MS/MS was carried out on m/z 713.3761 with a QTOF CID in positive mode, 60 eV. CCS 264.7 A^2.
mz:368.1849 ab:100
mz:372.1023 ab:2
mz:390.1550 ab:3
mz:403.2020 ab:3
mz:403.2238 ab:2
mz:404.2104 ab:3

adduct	[2M+Na]+
neutral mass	345.1940
formula	C20H27NO4
precursor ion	C40H54N2NaO8+
